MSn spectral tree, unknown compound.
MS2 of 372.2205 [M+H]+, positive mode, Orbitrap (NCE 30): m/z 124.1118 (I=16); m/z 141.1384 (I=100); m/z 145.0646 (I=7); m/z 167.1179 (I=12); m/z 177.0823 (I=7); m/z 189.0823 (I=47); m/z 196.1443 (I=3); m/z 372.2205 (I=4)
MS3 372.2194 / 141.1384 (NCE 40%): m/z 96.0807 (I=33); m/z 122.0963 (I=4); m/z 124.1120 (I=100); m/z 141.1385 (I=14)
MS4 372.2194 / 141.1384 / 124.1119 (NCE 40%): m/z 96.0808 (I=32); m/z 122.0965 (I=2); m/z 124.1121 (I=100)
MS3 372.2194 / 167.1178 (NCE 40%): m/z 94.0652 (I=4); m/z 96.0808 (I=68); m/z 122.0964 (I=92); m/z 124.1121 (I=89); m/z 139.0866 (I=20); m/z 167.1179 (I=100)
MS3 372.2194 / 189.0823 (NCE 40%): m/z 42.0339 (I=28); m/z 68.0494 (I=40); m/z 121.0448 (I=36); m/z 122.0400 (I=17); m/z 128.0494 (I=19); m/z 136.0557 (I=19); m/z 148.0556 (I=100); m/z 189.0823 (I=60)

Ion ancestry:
C20H27FN5O+, minus C12H10FN3O gives C8H17N2+, minus H3N gives C8H14N+
C20H27FN5O+, minus C11H12FN3 gives C9H15N2O+
C20H27FN5O+, minus C9H17N3O gives C11H10FN2+
Question: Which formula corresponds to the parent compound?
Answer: C20H26FN5O
Question: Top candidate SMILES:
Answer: Cc1nn(-c2ccc(F)cc2)cc1CNC(=O)NC1CCN2CCCCC12
